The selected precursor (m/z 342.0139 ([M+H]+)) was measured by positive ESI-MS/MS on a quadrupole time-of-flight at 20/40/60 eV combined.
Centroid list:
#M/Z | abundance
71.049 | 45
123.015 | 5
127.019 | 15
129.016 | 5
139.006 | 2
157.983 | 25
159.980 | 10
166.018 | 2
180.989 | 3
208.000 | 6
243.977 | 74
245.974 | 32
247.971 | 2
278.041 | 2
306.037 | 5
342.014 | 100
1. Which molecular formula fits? C13H12ClN3O2S2
2. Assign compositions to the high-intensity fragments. 243.977 C8H7ClN3S2+, 208.000 C8H6N3S2+, 71.049 C4H7O+
3. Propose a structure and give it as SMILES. O=C(Nc1ccc(Sc2nncs2)c(Cl)c1)C1CCCO1
